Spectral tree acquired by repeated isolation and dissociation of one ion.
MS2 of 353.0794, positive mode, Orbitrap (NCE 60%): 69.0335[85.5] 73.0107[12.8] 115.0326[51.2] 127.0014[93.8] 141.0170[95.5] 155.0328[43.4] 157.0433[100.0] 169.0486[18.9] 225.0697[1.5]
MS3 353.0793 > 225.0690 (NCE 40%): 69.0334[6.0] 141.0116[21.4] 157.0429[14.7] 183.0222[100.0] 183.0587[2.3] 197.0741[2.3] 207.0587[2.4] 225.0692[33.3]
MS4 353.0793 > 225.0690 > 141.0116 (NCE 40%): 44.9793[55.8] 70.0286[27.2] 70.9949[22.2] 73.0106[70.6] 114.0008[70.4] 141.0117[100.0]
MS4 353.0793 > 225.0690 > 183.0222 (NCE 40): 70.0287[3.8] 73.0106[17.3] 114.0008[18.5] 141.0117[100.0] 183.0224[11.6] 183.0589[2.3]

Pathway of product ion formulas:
C16H18FN2O2S2+ -(C6H5FS)-> C10H13N2O2S+ -(C5H8O)-> C5H5N2OS+
C16H18FN2O2S2+ -(C6H5FS)-> C10H13N2O2S+ -(C3H6)-> C7H7N2O2S+
Q: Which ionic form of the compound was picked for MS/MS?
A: [M+H]+
Q: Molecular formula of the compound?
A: C16H17FN2O2S2
Q: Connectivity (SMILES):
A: CC(=O)c1sc(NC(=O)CCCSc2ccc(F)cc2)nc1C
